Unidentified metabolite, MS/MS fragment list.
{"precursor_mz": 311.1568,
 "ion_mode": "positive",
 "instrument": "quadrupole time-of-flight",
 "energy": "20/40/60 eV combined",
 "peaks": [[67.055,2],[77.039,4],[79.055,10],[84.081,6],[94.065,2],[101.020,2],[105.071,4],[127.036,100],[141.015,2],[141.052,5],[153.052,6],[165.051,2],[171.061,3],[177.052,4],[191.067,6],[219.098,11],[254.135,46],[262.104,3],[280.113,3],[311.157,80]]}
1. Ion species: [M+H]+
2. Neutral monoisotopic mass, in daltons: 310.1493
3. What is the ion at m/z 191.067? C12H9F2+
4. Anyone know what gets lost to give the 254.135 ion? C2H3NO
5. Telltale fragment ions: 84.081 = tetrahydropyridinium (piperidine type), 77.039 = phenyl
6. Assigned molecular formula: C16H20F2N2O2
7. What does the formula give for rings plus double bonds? 7
8. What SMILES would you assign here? CNC(=O)N1C2CCC1CC(O)(Cc1ccc(F)cc1F)C2
9. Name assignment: 3-[(2,4-difluorophenyl)methyl]-3-hydroxy-N-methyl-8-azabicyclo[3.2.1]octane-8-carboxamide
